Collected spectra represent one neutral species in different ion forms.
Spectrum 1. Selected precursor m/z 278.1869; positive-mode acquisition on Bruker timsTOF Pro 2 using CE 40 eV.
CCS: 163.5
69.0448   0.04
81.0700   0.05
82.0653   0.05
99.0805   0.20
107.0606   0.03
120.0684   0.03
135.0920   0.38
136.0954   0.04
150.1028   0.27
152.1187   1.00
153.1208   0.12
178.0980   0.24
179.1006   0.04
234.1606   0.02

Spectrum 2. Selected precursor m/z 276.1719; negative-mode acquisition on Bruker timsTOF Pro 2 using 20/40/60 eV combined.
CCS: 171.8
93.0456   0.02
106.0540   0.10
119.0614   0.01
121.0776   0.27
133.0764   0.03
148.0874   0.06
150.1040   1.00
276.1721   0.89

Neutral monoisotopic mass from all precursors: 277.1796 from 278.1869 as [M+H]+, 277.1792 from 276.1719 as [M-H]-.
1. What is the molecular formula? C15H23N3O2
2. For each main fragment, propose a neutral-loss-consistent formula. from the [M+H]+ precursor, 178.0980 C9H12N3O+; 152.1187 C8H14N3+; 150.1028 C8H12N3+; 135.0920 C8H11N2+; 99.0805 C6H11O+
3. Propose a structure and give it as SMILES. CC1OCCCC1C(=O)N1CCC(c2ncc[nH]2)CC1
